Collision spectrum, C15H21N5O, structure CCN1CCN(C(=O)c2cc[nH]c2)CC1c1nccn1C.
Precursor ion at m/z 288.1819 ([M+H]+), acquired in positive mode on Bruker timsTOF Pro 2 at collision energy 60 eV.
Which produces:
intense [>30%]: 94.029 [C5H4NO+]. moderate [5-30%]: 84.081 [C5H10N+]	113.107 [C6H13N2+]	84.068 [C4H8N2+]	83.061 [C4H7N2+]	66.034 [C4H4N+].
CCS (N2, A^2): 163.5
